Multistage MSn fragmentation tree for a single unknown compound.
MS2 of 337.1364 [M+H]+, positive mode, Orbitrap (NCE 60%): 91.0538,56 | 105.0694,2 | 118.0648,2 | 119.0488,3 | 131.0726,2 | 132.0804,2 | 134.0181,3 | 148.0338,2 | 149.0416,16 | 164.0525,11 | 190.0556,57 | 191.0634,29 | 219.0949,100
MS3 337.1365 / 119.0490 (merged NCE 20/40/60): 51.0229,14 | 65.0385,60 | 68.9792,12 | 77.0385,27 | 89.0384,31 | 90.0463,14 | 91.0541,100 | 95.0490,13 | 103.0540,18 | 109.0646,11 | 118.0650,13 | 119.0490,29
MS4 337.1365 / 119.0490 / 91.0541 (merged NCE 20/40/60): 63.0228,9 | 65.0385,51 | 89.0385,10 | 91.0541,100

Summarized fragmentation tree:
C20H21N2OS+, minus C12H14N2S gives C8H7O+, minus CO gives C7H7+
{"formula": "C20H20N2OS", "smiles": "CCN(C(=O)Cc1ccccc1)c1nc(-c2ccc(C)cc2)cs1"}
